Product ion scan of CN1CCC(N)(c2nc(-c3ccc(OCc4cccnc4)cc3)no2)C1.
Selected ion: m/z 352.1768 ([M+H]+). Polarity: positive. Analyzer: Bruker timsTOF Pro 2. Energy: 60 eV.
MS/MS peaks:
strong (>30%): 99.0913 93.0572 82.0653 92.0496 70.0649
medium (5-30%): 67.0418 97.0764 84.0667 83.0730 132.0339
weak (<5%): 65.0369 110.0481
Collision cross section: 196.9
